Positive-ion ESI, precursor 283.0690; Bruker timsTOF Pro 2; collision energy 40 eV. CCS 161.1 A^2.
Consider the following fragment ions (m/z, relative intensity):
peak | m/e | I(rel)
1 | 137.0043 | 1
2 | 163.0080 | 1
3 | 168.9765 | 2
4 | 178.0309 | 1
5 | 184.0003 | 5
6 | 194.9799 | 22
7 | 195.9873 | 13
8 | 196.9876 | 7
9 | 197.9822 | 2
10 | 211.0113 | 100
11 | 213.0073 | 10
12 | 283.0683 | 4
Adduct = [M+H]+
Neutral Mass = 282.0609
Precursor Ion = C11H15N4OS2+
Formula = C11H14N4OS2
Rdbe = 7
Groups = alcohol, aniline nitrogen, thioether, thiazole, pyrimidine
Smiles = CCC1(O)CN(c2ncnc3nc(SC)sc23)C1
Name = 3-ethyl-1-[2-(methylsulfanyl)-[1,3]thiazolo[4,5-d]pyrimidin-7-yl]azetidin-3-ol
